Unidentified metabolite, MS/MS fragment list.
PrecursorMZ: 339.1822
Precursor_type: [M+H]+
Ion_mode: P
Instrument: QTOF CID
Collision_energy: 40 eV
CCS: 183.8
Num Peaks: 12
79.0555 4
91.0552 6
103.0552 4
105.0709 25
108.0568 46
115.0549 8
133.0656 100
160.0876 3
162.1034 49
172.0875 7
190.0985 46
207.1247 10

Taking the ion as [M+H]+, the neutral mass is 339.1822 - 1.0073 = 338.1749 Da.
Elemental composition C19H22N4O2 (+1.9 ppm, RDBE 11), picked from 39 formulas within 10 ppm.
How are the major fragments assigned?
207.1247 C10H15N4O+, loss of C9H8O
190.0985 C10H12N3O+, loss of C9H11NO
162.1034 C9H12N3+, loss of C10H11NO2
133.0656 C9H9O+, loss of C10H14N4O
115.0549 C9H7+, loss of C10H16N4O2
108.0568 C5H6N3+, loss of C14H17NO2
105.0709 C8H9+, loss of C11H14N4O2
Interpreted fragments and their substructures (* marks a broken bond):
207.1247 *NC(=O)C1CCN(c2cnccn2)CC1
190.0985 *C(=O)C1CCN(c2cnccn2)CC1
162.1034 *C1CCN(c2cnccn2)CC1
133.0656 *C1c2ccccc2CC1O
Our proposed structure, O=C(NC1c2ccccc2CC1O)C1CCN(c2cnccn2)CC1, matches the formula C19H22N4O2.
